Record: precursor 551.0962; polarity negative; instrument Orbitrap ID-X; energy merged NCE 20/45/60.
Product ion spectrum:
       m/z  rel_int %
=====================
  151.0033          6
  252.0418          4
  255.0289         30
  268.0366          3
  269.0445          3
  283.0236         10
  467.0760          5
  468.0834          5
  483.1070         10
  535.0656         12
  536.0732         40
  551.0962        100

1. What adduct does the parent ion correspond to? [M-H]-
2. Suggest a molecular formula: C31H20O10
3. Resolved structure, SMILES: COc1ccc(-c2cc(=O)c3c(O)cc(O)cc3o2)cc1Oc1ccc(-c2cc(=O)c3c(O)cc(O)cc3o2)cc1
4. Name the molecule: 4'-O-Methylochnaflavone
5. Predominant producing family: Ochnaceae
